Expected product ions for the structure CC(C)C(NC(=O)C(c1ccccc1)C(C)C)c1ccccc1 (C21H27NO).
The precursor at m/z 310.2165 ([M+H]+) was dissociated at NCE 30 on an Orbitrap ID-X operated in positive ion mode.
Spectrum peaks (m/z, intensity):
-----
91.054,100 = C7H7+
105.070,6
133.101,75 = C10H13+
178.123,34 = C11H16NO+
-----
